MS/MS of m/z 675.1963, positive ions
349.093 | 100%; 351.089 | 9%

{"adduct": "[2M+Na]+", "neutral_mass": "326.1033", "formula": "C15H19ClN2O4", "instrument": "Bruker timsTOF Pro 2", "collision_energy": "20 eV", "ccs": "239.0"}
